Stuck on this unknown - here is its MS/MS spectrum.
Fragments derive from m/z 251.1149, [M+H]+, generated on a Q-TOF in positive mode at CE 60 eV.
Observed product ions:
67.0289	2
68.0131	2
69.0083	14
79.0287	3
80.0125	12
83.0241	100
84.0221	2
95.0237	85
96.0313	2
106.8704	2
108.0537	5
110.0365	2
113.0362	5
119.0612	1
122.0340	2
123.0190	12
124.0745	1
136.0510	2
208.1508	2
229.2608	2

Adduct [M+H]+ -> M = 251.1149 - 1.0073 = 250.1076 Da
Candidates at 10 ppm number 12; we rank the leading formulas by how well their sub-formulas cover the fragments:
C11H14N4O3 +4.1 ppm, 98%
C9H11FN8 -5.8 ppm, 84%
C9H19N2O4P -2.5 ppm, 55%
C8H15FN4O4 -0.4 ppm, 53%
C6H15ClN8O +7.6 ppm, 53%
Alternative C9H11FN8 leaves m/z 69.0083 unexplained; C11H14N4O3 annotates it as C2HN2O+.
The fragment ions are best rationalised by C11H14N4O3 (delta +4.1 ppm, RDBE 7).
Main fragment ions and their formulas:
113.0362 C4H5N2O2+, loss of C7H10N2O
95.0237 C4H3N2O+, loss of C7H12N2O2
83.0241 C3H3N2O+, loss of C8H12N2O2
80.0125 C4H2NO+, loss of C7H13N3O2
69.0083 C2HN2O+, loss of C9H14N2O2
Note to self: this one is CCCn1nc(-c2nc(COC)no2)ccc1=O, C11H14N4O3.
